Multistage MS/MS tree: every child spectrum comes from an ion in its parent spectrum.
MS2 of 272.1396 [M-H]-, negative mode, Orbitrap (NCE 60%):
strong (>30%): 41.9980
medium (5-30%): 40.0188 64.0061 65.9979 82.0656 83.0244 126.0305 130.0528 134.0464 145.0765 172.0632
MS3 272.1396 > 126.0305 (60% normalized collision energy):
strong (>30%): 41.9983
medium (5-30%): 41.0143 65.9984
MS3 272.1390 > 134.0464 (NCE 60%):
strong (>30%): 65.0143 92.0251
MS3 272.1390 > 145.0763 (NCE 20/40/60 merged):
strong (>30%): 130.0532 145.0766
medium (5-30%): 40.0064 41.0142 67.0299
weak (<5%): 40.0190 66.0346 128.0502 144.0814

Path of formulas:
C15H18N3O2- -(C11H14)-> C4H4N3O2-
Empirical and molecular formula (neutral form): C15H19N3O2
Annotated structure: CC(Nc1cc(=O)n(C(C)C)c(=O)[nH]1)c1ccccc1
What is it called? Mavacamten
